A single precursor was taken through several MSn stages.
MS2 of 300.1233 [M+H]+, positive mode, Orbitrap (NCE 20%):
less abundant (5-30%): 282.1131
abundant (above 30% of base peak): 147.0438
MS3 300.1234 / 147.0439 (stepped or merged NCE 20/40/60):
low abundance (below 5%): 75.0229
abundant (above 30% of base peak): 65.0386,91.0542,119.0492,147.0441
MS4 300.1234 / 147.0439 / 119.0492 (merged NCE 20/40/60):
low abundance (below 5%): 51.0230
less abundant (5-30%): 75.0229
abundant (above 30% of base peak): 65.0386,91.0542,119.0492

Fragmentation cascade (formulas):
C17H18NO4+, minus C8H11NO2 gives C9H7O2+, minus CO gives C8H7O+
Formula: C17H17NO4
Smiles: O=C(C=Cc1ccc(O)cc1)NCC(O)c1ccc(O)cc1
Name: N-trans-p-Coumaroyloctopamine
Main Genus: Solanum
